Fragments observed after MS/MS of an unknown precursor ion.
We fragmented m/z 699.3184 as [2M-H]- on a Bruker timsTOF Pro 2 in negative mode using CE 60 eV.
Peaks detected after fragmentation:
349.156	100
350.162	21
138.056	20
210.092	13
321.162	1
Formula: C21H22N2O3
Smiles: O=C1CCCCC(C(=O)Nc2cccc(-c3ccc4c(c3)CCO4)c2)N1
